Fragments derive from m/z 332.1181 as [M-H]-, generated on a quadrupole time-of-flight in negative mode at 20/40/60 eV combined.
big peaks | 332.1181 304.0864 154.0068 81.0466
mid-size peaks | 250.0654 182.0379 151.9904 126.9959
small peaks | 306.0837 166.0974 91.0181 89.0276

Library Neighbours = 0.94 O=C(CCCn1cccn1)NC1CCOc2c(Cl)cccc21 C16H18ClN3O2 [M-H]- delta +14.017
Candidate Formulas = C16H25Cl2NO2 (-2.6 ppm), C17H20ClN3O2 (+2.9 ppm), C12H21Cl2N7 (+5.5 ppm), C9H21F2N5O4S (-8.6 ppm); 56 CHNOPSFCl formulas within 10 ppm
Formula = C17H20ClN3O2
Smiles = Cc1nccn1CCCC(=O)NC1CCOc2c(Cl)cccc21
